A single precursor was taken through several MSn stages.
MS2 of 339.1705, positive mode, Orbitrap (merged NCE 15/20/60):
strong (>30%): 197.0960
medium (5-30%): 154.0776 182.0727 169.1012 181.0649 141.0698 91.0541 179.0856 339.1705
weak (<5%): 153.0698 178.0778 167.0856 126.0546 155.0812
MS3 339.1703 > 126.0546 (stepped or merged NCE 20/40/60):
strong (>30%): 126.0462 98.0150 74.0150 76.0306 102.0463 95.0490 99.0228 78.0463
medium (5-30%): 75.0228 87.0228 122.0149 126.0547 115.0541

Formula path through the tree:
C20H23N2O3+ -(C14H15NO)-> C6H8NO2+
{"adduct": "[M+H]+", "formula": "C20H22N2O3", "smiles": "Cc1ccc(Oc2ccccc2CNC(=O)C2CCNC(=O)C2)cc1"}
